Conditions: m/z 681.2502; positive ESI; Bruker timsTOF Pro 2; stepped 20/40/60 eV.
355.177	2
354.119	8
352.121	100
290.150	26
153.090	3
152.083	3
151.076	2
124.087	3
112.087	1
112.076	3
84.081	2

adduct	[2M+Na]+
neutral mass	329.1310
formula	C16H19N5OS
fragments	352.121 C16H19N5NaOS+; 112.076 C6H10NO+
smiles	C1(=O)CCCCN1CSc1nnc(-c2cccnc2)n1CC=C
